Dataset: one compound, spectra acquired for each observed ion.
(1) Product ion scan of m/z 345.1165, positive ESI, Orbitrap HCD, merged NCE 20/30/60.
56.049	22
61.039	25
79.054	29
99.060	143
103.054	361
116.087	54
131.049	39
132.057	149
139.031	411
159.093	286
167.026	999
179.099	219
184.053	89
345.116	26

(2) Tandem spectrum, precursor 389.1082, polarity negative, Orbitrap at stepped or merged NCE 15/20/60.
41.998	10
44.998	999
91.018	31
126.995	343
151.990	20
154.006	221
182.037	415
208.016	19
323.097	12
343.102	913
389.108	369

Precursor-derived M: 344.1092 from 345.1165 as [M+H]+; 344.1100 from 389.1082 as [M+HCOO]-.
Q: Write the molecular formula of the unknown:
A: C16H19ClF2N2O2
Q: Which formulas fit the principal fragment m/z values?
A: from the [M+HCOO]- precursor, 343.102 C16H18ClF2N2O2-, 182.037 C9H9ClNO-, 154.006 C7H5ClNO-, 91.018 C6H3O-
Q: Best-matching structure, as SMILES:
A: O=C(NC1CCC(F)(F)CC1)NC1CCOc2c(Cl)cccc21
